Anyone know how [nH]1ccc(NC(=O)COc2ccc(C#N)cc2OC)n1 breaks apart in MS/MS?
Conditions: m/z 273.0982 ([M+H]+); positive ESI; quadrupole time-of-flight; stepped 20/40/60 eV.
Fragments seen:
m/z  abundance [%]
83.0492  100
96.0567  98
124.0517  44
125.0592  29
146.0247  59
147.0324  71
162.0559  42
273.0992  40
